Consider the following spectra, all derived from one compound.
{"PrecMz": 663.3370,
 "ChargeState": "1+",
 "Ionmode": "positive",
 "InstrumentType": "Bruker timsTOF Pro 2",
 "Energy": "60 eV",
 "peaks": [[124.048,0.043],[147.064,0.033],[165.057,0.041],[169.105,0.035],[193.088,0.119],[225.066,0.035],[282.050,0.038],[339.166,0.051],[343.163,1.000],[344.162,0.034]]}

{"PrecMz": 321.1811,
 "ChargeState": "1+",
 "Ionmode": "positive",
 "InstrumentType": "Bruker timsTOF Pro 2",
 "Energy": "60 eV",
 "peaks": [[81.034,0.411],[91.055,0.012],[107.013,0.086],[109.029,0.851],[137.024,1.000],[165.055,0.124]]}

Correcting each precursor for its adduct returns 320.1739 from 663.3370 as [2M+Na]+, 320.1738 from 321.1811 as [M+H]+.
Write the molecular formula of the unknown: C17H24N2O4. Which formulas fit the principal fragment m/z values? from the [2M+Na]+ precursor, 343.163 C17H24N2NaO4+, 225.066 C13H9N2O2+, 193.088 C11H13O3+. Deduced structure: CCOc1ccc(C(=O)NC2CCC(=O)N(C)C2)cc1OCC.
